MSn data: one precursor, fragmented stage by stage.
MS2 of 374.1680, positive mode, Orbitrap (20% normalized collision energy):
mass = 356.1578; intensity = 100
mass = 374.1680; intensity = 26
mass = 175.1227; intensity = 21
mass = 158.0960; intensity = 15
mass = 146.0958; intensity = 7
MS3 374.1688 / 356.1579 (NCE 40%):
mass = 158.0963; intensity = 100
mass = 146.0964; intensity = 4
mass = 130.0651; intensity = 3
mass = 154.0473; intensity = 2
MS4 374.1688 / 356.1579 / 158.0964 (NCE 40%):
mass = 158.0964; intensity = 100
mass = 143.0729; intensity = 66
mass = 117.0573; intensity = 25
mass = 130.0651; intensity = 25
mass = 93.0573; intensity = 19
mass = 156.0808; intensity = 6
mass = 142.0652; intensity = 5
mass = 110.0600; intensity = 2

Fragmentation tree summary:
C17H23F3N3O3+, minus H2O gives C17H21F3N3O2+, minus C6H9F3N2O2 gives C11H12N+
{"adduct": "[M+H]+", "formula": "C17H22F3N3O3", "smiles": "CC(C)(NC(=O)C(F)(F)F)C(=O)N1CCC(O)(Cc2ccccn2)CC1"}
